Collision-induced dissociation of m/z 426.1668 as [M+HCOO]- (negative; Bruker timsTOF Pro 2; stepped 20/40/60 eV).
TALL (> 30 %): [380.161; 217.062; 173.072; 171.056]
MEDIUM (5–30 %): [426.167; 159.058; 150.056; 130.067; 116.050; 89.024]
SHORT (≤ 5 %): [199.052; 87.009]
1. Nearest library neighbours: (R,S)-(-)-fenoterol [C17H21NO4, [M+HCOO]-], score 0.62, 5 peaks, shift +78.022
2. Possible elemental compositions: C21H23N3O4 (-0.7 ppm), C16H26F3N3O2S (-3.1 ppm), C18H33Cl2NOS (+6.8 ppm); 78 CHNOPSFCl formulas within 10 ppm
3. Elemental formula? C21H23N3O4
4. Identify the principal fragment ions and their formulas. 380.161 C21H22N3O4-; 173.072 C10H9N2O-; 171.056 C10H7N2O-; 159.058 C9H7N2O-; 130.067 C9H8N-
5. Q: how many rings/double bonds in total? 12
6. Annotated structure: CCc1ccc(C2COCCN2C(=O)Cn2cc(C(N)=O)c3ccccc32)o1
